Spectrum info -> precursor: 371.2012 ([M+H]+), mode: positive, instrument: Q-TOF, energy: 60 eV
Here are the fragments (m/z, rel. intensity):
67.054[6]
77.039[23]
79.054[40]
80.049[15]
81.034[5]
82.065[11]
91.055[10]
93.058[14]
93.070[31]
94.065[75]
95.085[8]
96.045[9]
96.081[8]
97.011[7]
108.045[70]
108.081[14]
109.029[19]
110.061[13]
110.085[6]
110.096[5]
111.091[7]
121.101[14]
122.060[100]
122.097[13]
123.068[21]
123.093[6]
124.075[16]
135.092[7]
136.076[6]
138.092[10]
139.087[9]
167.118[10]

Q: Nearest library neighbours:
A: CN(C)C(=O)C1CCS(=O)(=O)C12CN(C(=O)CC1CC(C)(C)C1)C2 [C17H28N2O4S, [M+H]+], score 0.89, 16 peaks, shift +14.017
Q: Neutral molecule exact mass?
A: 370.1926
Q: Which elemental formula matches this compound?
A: C18H30N2O4S
Q: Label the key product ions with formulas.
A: 122.060 C7H8NO+; 108.045 C6H6NO+; 94.065 C6H8N+
Q: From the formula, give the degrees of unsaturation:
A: 5
Q: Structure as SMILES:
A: C1N(C(=O)CCCC2CCCC2)CC12C(C(=O)N(C)C)CCS2(=O)=O
